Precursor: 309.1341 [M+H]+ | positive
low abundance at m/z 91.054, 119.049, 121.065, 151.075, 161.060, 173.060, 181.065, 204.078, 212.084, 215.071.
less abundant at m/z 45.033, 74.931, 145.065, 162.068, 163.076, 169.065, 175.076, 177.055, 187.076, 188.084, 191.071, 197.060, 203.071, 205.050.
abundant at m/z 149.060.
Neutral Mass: 308.1260
Formula: C16H20O6
Class: Phenylpropanoids and polyketides / Isocoumarins and derivatives
Smiles: O(C)c1cc(OC)cc2cc(CC(O)CC(C)O)oc(=O)c12
Instrument: Orbitrap ID-X
Collision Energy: NCE 60%
